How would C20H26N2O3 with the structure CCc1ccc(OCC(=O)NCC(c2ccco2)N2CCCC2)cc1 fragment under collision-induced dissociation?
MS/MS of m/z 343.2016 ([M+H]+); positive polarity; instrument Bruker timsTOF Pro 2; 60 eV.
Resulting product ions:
BIG PEAKS (>30%): [77.0391 [C6H5+] 79.0546 [C6H7+] 103.0548 [C8H7+] 105.0704 [C8H9+] 122.0605 [C7H8NO+]]
MID-SIZE PEAKS (5-30%): [91.0547 [C7H7+] 104.0498 [C7H6N+] 107.0494 [C7H7O+]]
Collision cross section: 189.0
